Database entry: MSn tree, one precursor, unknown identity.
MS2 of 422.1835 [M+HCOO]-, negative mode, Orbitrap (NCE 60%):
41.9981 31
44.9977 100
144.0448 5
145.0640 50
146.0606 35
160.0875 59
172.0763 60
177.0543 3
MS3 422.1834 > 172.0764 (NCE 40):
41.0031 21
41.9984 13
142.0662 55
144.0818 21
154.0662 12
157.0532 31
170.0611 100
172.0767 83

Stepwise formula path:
C22H24N5O4- -(C11H14N4O3)-> C11H10NO-
Question: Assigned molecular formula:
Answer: C21H23N5O2
Question: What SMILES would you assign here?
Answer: Cc1nc2c(cc1C(=O)NC(C)c1ccc3c(c1)CCC(=O)N3)c(C)nn2C
